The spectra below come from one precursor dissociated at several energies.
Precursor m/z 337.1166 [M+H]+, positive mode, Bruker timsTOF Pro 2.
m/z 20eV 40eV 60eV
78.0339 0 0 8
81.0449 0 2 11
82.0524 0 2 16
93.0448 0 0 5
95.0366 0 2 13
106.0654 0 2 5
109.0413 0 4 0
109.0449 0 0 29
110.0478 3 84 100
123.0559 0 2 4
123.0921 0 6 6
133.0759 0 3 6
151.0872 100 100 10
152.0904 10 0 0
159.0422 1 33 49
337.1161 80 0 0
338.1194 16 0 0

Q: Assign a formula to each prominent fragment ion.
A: 159.0422 C8H6F3+; 110.0478 C5H6N2O+; 109.0449 C7H6F+; 95.0366 C5H5NO+; 82.0524 C4H6N2+; 81.0449 C4H5N2+
Q: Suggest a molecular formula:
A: C17H15F3N2O2
Q: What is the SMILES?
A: CC1CN(C(=O)Cc2ccc(C(F)(F)F)cc2)c2cccnc2O1
